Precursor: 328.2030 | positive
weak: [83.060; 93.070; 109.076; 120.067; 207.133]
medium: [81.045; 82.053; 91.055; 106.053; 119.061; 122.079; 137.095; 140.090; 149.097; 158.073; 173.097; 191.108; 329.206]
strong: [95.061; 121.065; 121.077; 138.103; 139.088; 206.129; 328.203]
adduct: [M+H]+
candidate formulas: C12H25N9S (+1.1 ppm), C19H25N3O2 (+3.2 ppm), C15H31ClFNO3 (-5.9 ppm), C16H26F5N (-8.6 ppm); 27 CHNOPSFCl formulas within 10 ppm
formula: C19H25N3O2
diagnostic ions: 91.055 = benzyl/tropylium
groups: amide, methoxy, benzene ring, imidazole
smiles: COc1ccccc1CC(C)CC(=O)NC1CCc2nccn2C1
instrument: Bruker timsTOF Pro 2
collision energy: 40 eV
ccs: 176.9
